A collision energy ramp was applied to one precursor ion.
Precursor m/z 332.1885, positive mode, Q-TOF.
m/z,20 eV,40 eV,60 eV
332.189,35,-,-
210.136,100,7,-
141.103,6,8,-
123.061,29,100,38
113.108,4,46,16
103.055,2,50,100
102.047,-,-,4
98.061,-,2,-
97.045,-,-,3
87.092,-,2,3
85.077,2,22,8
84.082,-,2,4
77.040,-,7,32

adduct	[M+H]+
fragments	210.136 C9H16N5O+; 123.061 C8H8F+; 113.108 C6H13N2+; 85.077 C4H9N2+
formula	C17H22FN5O
smiles	CC(c1cccc(F)c1)N1CCN(C(=O)C(C)n2cncn2)CC1
